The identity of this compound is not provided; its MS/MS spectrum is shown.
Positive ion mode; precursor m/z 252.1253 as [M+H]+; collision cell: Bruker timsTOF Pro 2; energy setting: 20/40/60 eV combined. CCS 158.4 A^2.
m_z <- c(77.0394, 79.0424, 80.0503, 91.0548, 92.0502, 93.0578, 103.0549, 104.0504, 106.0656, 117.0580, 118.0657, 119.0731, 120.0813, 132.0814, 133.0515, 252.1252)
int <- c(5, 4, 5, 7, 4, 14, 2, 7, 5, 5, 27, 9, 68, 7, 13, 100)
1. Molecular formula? C14H13N5
2. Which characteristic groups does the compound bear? aniline nitrogen; nitrile; pyridine; pyrrolidine
3. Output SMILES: c1(C2CCN(c3nccnc3C#N)C2)ccncc1
